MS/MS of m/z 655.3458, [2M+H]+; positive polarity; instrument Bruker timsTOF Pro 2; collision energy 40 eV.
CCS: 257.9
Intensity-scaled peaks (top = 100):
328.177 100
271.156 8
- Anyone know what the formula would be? C17H21N5O2
- Precursor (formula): C34H43N10O4+
- Formula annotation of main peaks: 328.177 C17H22N5O2+, 271.156 C15H19N4O+
- Which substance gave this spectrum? N-(4-{5H,6H,7H,8H-imidazo[1,5-a]pyridin-3-yl}phenyl)-2-[(methylcarbamoyl)amino]acetamide
- Structure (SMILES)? CNC(=O)NCC(=O)Nc1ccc(-c2ncc3n2CCCC3)cc1
